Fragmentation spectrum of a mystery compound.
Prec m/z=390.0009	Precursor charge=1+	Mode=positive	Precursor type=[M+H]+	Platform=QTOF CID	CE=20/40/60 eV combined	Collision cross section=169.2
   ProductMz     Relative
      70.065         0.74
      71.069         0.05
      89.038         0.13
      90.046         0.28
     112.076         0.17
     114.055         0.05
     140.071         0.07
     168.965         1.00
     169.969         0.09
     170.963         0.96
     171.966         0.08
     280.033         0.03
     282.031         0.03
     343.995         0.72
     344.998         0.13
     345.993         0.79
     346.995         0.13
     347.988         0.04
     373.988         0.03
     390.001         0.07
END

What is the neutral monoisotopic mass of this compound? 388.9933
Precursor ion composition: C14H17BrNO5S+
Fragment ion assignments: 343.995 C13H15BrNO3S+; 168.965 C7H6Br+; 112.076 C6H10NO+; 90.046 C7H6+; 70.065 C4H8N+
Q: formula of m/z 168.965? C7H6Br+
Neutral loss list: CH2O2 (formic acid (or H2O + CO)) to 343.995
Substructure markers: 70.065 = pyrrolinium (proline/pyrrolidine immonium)
Chemical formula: C14H16BrNO5S
DBE: 7
Which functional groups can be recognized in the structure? carboxylic acid; amide; benzene ring; pyrrolidine; aryl bromide
Write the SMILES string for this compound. C(c1cccc(Br)c1)S(=O)(=O)CC(=O)N1CCCC1C(=O)O
